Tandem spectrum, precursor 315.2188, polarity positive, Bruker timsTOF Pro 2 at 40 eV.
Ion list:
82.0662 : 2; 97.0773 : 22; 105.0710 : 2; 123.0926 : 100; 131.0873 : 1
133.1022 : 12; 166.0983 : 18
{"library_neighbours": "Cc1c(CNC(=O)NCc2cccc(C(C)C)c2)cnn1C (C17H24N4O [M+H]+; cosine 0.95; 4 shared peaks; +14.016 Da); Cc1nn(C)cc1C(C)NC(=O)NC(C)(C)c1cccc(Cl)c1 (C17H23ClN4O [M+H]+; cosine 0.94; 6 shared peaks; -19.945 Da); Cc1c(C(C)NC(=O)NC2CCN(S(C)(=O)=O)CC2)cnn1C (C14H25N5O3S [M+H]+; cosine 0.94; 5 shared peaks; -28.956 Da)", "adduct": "[M+H]+", "formula": "C18H26N4O", "fragments": "166.0983 C8H12N3O+; 133.1022 C10H13+; 123.0926 C7H11N2+; 97.0773 C5H9N2+", "groups": "urea; benzene ring; pyrazole", "smiles": "n1c(C)c(C(C)NC(=O)NC(C)c2cc(C)ccc2C)cn1C", "name": "3-[1-(1,3-dimethyl-1H-pyrazol-4-yl)ethyl]-1-[1-(2,5-dimethylphenyl)ethyl]urea"}
